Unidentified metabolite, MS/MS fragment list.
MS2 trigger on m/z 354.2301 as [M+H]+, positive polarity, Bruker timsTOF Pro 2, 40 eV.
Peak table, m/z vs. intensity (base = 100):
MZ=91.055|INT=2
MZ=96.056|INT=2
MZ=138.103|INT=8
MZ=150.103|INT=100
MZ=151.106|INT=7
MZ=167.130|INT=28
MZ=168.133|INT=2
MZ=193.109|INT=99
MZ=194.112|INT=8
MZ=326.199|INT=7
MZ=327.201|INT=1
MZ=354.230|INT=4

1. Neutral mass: 353.2216
2. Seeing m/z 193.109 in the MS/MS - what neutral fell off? C11H15N
3. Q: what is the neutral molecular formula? C20H27N5O
4. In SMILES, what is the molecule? O=C(NCc1nnc2n1CCCCC2)NCC1(c2ccccc2)CCC1
5. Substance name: 3-[(1-phenylcyclobutyl)methyl]-1-({5H,6H,7H,8H,9H-[1,2,4]triazolo[4,3-a]azepin-3-yl}methyl)urea
